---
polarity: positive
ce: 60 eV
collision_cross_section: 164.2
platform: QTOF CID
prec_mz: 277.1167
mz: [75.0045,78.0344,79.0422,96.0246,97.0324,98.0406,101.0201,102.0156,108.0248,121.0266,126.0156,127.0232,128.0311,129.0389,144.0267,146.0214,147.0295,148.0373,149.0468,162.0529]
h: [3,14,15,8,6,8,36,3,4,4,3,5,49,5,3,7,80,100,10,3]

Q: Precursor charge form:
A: [M+H]+
Q: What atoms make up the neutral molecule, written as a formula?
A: C12H15F3N2O2
Q: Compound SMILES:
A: c1(C(F)(F)F)cnccc1C(=O)NCC(O)C(C)C
